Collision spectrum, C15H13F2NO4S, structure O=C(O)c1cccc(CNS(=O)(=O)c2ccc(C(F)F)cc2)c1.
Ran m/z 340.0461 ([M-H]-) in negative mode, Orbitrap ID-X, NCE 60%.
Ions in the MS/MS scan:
122.0410   100, 63.9620   59 O2S-, 206.0095   55 C7H6F2NO2S-, 61.9879   34, 142.0235   9, 102.0347   9 C7H4N-, 108.0214   7, 189.9906   5 C7H4F2O2S-, 205.0014   5 C7H5F2NO2S-
